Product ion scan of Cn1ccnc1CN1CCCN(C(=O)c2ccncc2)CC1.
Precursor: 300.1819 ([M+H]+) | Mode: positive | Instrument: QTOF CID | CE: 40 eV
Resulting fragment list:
质荷比;相对强度 [%];归属
78.034;2;C5H4N+
95.061;100;C5H7N2+
106.029;15;C6H4NO+
163.087;6;C9H11N2O+
175.087;89;C10H11N2O+
218.129;3;C12H16N3O+
